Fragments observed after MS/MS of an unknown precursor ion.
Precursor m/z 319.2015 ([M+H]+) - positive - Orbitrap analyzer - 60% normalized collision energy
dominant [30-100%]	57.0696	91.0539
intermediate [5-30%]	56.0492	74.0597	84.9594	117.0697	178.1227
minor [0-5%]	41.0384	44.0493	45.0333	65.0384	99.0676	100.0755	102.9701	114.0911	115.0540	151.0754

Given [M+H]+, one obtains M = 319.2015 - 1.0073 = 318.1942 Da.
9 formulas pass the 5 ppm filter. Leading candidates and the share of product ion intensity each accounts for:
C18H26N2O3 -0.4 ppm, 97%
C11H26N8OS -2.5 ppm, 92%
C12H27N6O2P +2.9 ppm, 92%
C11H23FN8O2 +4.5 ppm, 92%
Note: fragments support C18H26N2O3 best. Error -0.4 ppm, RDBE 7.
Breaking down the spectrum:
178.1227 C11H16NO+, loss of C7H11NO2
117.0697 C9H9+, loss of C9H18N2O3
91.0539 C7H7+, loss of C11H20N2O3; benzyl/tropylium
74.0597 C3H8NO+, loss of C15H19NO2
57.0696 C4H9+, loss of C14H18N2O3; butyl cation
56.0492 C3H6N+, loss of C15H21NO3
In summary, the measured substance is CC(C)(C)C(=O)NCC(=O)N1CCOC(Cc2ccccc2)C1, of composition C18H26N2O3.
